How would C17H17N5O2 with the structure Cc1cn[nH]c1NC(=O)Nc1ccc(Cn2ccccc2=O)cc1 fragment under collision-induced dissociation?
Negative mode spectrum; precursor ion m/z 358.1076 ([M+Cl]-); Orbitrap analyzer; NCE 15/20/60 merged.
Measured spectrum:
   ProductMz        Abund
=========================
     122.036          999
     322.131          406
      94.029          188
      96.056           53
     227.093           37
     358.108           21
